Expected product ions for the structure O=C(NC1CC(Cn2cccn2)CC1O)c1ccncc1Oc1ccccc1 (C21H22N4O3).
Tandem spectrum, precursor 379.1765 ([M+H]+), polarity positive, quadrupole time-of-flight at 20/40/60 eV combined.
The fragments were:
INTENSE [above 30% of base peak]:
198.0559 [C12H8NO2+] 379.1769 [C21H23N4O3+]
MODERATE [5-30%]:
361.1663 [C21H21N4O2+] 170.0605 [C11H8NO+] 115.0545 311.1395 [C18H19N2O3+] 79.0544 [C6H7+] 142.0655 [C10H8N+] 69.0448 [C3H5N2+] 293.1287 [C18H17N2O2+]
FAINT [below 5%]:
171.0448 147.0922 [C9H11N2+]
